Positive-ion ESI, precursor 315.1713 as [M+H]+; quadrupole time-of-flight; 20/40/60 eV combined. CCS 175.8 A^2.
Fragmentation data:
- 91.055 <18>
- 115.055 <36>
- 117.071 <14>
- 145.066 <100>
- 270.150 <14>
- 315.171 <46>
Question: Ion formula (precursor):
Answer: C18H23N2O3+
Question: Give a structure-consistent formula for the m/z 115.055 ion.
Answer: C9H7+
Question: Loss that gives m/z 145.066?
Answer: C8H14N2O2
Question: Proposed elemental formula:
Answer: C18H22N2O3
Question: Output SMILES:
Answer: C(=O)(c1cccc(C2CC2)c1)N1CC2COCCC2(C(N)=O)C1
